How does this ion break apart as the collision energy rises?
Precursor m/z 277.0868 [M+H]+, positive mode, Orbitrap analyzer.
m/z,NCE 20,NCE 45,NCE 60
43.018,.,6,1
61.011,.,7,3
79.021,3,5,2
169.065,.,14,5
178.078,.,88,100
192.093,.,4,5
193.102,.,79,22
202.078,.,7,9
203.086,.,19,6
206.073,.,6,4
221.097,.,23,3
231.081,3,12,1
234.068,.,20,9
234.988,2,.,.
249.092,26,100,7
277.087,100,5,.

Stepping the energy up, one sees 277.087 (C18H13O3+) lose its lead to 178.078 (C14H10+).
Question: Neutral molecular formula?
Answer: C18H12O3
Question: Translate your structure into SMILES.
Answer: Cc1coc2c1C(=O)C(=O)c1c-2ccc2c(C)cccc12
Question: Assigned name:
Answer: Tanshinone I
Question: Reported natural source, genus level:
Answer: Salvia
